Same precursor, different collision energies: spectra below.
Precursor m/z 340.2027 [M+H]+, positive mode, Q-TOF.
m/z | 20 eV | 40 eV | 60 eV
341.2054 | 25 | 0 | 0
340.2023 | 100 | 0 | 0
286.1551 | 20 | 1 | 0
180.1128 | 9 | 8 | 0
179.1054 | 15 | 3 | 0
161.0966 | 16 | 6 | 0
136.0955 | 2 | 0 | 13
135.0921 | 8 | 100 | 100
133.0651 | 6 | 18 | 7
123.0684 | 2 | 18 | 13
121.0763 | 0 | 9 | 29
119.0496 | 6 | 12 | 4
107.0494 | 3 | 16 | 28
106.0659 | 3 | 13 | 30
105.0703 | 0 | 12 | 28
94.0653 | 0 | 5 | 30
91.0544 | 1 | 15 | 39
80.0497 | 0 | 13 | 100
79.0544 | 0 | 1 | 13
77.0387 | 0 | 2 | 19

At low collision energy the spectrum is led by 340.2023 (C20H26N3O2+); at high energy, 135.0921 (C8H11N2+) takes over.
1. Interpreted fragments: 286.1551 C16H20N3O2+, 161.0966 C11H13O+, 135.0921 C8H11N2+, 133.0651 C9H9O+, 123.0684 C7H9NO+, 121.0763 C7H9N2+, 119.0496 C8H7O+, 107.0494 C7H7O+
2. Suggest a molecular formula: C20H25N3O2
3. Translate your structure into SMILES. CC(c1ccncc1)N(C)C(=O)NCc1ccccc1OCC1CC1
4. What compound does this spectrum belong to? 3-{[2-(cyclopropylmethoxy)phenyl]methyl}-1-methyl-1-[1-(pyridin-4-yl)ethyl]urea
